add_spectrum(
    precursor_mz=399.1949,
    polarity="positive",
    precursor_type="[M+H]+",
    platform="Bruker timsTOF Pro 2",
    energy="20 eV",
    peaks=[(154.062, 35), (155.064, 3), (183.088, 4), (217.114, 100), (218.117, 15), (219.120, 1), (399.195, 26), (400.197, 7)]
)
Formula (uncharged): C20H23FN6O2. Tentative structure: Cn1cnnc1COCC(=O)N1CC(C)(C)C1c1nccn1-c1cccc(F)c1.
